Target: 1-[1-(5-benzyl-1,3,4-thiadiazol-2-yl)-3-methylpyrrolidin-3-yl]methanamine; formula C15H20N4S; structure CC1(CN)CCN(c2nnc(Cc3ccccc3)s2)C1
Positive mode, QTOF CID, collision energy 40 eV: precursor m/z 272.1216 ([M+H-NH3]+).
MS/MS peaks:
{"ions": [[91.054, 100, "C7H7+"], [204.060, 51, "C10H10N3S+"], [175.033, 29, "C9H7N2S+"], [244.091, 22, "C13H14N3S+"], [81.070, 17, "C6H9+"], [79.054, 16, "C6H7+"], [272.123, 11, "C15H18N3S+"], [117.058, 8], [140.053, 6], [112.023, 6], [128.054, 6]]}
Ion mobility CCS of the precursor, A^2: 164.1
